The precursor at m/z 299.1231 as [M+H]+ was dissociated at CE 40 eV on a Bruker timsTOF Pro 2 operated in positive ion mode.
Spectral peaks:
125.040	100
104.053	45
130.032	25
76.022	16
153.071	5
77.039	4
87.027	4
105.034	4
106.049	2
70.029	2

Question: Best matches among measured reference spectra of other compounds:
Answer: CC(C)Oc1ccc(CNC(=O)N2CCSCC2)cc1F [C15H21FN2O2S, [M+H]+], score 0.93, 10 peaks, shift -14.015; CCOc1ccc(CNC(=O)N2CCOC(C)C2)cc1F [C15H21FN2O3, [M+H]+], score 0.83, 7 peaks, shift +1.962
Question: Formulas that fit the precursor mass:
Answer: C8H19ClN6O4 (+0.6 ppm), C11H20F2N2O3S (-1.5 ppm), C14H19FN2O2S (+2.3 ppm), C9H15ClN10 (-3.8 ppm), C12H21F2O4P (+4.3 ppm); 36 CHNOPSFCl formulas within 10 ppm
Question: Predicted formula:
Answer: C14H19FN2O2S
Question: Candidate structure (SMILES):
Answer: CCOc1ccc(CNC(=O)N2CCSCC2)cc1F
Question: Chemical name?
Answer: N-[(4-ethoxy-3-fluorophenyl)methyl]thiomorpholine-4-carboxamide
